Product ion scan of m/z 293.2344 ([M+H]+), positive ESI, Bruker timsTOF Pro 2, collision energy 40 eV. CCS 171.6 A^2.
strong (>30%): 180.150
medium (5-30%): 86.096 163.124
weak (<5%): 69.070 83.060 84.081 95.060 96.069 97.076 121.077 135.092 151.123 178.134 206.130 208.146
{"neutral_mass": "292.2263", "fragments": "180.150 C10H18N3+, 178.134 C10H16N3+, 163.124 C10H15N2+, 86.096 C5H12N+", "formula": "C16H28N4O", "rdbe": "5", "smiles": "CCC(C)C(N)C(=O)N1CCCC(Cc2nccn2C)C1"}
